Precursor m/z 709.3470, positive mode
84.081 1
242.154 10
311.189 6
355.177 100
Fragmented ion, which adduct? [2M+H]+. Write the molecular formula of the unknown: C19H22N4O3. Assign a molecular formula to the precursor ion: C38H45N8O6+. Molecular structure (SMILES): C(=O)(C1CC1c1cccc(C)c1)N1CCCC(n2cc(C(=O)O)nn2)C1. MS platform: Bruker timsTOF Pro 2. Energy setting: 20 eV. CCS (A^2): 270.4.
